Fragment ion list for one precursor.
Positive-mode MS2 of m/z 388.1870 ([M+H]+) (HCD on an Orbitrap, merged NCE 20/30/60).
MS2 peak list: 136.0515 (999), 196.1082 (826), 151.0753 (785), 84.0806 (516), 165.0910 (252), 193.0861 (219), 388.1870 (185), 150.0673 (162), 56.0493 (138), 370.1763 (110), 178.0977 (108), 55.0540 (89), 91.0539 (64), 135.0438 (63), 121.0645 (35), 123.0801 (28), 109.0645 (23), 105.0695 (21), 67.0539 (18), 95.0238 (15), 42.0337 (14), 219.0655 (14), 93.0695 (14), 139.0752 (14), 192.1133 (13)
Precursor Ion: C20H26N3O5+
Diagnostic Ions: 91.0539 = benzyl/tropylium, 84.0806 = tetrahydropyridinium (piperidine type)
Formula: C20H25N3O5
Smiles: COc1cccc(CCC(=O)N2CCC(n3cc(C(=O)O)cn3)CC2)c1OC
